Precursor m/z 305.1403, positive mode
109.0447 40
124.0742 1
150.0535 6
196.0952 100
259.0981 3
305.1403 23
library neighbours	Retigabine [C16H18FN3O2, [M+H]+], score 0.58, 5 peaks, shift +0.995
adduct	[M+H]+
candidate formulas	C15H25FOS2 (-0.2 ppm), C15H17FN4O2 (-1.7 ppm), C7H19ClF2N8O (-2.7 ppm), C14H24O5S (-4.7 ppm); 20 CHNOPSFCl formulas within 5 ppm
formula	C15H17FN4O2
fragments	196.0952 C8H12N4O2+, 150.0535 C6H6N4O+, 109.0447 C7H6F+
smiles	CCOC(=O)Nc1ccc(NCc2ccc(F)cc2)nc1N
name	Flupirtine
instrument	Orbitrap ID-X
collision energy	20% (normalized)
